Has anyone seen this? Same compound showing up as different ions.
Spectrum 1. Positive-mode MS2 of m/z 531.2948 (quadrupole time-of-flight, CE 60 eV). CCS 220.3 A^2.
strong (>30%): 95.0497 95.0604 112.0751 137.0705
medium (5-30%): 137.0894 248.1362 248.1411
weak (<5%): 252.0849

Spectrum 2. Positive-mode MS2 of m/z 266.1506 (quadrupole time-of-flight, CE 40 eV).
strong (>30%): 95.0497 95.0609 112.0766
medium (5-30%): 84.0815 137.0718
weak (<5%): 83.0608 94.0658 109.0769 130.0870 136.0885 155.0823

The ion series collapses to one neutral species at 265.1438 from 531.2948 as [2M+H]+; 265.1433 from 266.1506 as [M+H]+.
{"formula": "C13H19N3O3", "fragments": "from the [M+H]+ precursor, 137.0718 C7H9N2O+, 112.0766 C6H10NO+, 95.0609 C5H7N2+, 95.0497 C6H7O+, 84.0815 C5H10N+", "smiles": "Cn1cc(CCC(=O)NC2CCCC2C(=O)O)cn1"}
